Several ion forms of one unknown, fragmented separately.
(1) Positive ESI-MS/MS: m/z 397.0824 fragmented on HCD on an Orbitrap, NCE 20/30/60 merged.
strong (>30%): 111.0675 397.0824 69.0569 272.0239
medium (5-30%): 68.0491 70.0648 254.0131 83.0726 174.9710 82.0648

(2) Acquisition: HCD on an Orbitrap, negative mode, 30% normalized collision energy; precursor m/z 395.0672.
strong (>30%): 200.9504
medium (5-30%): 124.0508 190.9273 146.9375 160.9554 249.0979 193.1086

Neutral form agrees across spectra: 396.0751 from 397.0824 as [M+H]+, 396.0745 from 395.0672 as [M-H]-.
1. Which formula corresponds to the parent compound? C17H18Cl2N4O3
2. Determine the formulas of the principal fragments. from the [M-H]- precursor, 249.0979 C11H13N4O3-, 200.9504 C8H3Cl2O2-, 193.1086 C9H13N4O-, 124.0508 C5H6N3O-
3. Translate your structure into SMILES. CC(=O)Nc1cnn(C2CCN(C(=O)COc3ccc(Cl)cc3Cl)C2)c1
4. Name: N-(1-{1-[2-(2,4-dichlorophenoxy)acetyl]pyrrolidin-3-yl}-1H-pyrazol-4-yl)acetamide
